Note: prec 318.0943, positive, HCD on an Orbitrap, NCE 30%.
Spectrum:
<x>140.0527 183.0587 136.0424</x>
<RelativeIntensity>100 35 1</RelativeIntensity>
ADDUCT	[M+H]+
FORMULA	C12H19N3O3S2
RDBE	5
SMILES	CCC(NC(=O)N1CCS(=O)(=O)CC1)c1nc(C)cs1
